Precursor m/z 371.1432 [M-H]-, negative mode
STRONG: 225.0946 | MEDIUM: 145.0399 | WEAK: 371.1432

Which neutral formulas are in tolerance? C20H24N2O3S (-0.8 ppm), C12H26ClFN6O2S (-1.5 ppm), C10H20ClF3N10 (-2.2 ppm); 44 CHNOPSFCl formulas within 5 ppm. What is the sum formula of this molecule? C20H24N2O3S. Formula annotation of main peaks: 225.0946 C12H17O2S-; 145.0399 C8H5N2O-. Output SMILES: Cc1cc(C(C)(C)C)cc(C)c1S(=O)(=O)N1CC(=O)Nc2ccccc21. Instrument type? Orbitrap ID-X. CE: 15% (normalized).
